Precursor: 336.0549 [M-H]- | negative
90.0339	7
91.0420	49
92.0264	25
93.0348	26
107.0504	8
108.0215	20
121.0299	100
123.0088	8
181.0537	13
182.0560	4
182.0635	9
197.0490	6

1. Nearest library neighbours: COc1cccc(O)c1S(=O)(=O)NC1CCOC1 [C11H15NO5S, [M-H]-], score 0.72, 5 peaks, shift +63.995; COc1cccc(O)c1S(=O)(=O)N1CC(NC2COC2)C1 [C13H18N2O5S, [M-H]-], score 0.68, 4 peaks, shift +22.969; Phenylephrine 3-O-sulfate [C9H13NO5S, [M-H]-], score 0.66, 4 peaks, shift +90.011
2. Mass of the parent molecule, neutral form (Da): 337.0620
3. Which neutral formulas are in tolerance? C15H15NO6S (+0.5 ppm), C8H13ClFN9OS (-4.3 ppm), C11H15NO11 (-6.9 ppm); 91 CHNOPSFCl formulas within 10 ppm
4. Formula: C15H15NO6S
5. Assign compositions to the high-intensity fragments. 121.0299 C7H5O2-, 93.0348 C6H5O-, 92.0264 C6H4O-
6. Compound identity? 3-(2,6-dimethoxybenzenesulfonamido)benzoic acid
7. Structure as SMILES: O(C)c1cccc(OC)c1S(=O)(=O)Nc1cccc(C(=O)O)c1
8. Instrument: Bruker timsTOF Pro 2
9. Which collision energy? 60 eV
10. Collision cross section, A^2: 180.7
